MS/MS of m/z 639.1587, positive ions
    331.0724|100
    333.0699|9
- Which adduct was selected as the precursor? [2M+Na]+
- Which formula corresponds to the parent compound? C14H16N2O4S
- Exercise: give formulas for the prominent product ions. 331.0724 C14H16N2NaO4S+
- how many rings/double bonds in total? 8
- Instrument: Bruker timsTOF Pro 2
- Energy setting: 20 eV
- CCS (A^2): 250.4
